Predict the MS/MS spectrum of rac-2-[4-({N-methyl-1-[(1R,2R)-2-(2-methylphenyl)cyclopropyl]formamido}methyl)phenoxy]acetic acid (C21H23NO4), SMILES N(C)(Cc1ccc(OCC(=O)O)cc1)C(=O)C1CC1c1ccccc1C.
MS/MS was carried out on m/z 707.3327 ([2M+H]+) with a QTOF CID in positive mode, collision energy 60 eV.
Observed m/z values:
107.048 21
159.081 100
165.053 71
CCS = 234.2
